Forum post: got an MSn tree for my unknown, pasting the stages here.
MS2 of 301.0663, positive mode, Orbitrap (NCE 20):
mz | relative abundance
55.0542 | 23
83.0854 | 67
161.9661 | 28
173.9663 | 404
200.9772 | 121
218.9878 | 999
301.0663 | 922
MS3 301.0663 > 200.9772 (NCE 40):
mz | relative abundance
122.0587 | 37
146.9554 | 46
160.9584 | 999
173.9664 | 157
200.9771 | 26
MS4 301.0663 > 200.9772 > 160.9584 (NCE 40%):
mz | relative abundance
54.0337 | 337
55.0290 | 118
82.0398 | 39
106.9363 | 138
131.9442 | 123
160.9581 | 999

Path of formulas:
C11H18BrN4O+ -(C6H12O)-> C5H6BrN4+ -(C2H2N)-> C3H4BrN3+
- What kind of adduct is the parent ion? [M+H]+
- Which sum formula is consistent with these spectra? C11H17BrN4O
- Output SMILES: Nc1nn(CC(=O)NC2CCCCC2)cc1Br
